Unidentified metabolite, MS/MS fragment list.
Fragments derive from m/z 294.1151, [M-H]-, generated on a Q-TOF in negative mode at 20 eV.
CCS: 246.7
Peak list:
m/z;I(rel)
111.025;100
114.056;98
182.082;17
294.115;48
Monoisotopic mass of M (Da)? 295.1220. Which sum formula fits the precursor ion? C15H17FNO4-. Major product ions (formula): 182.082 C9H12NO3-; 114.056 C5H8NO2-. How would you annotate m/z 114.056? C5H8NO2-. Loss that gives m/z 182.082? C6H5FO. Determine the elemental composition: C15H18FNO4. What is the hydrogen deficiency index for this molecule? 7. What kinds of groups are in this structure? carboxylic acid; amide; benzene ring; pyrrolidine; aryl fluoride. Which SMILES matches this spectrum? O=C(O)C1CCCN1C(=O)CCCOc1ccccc1F.
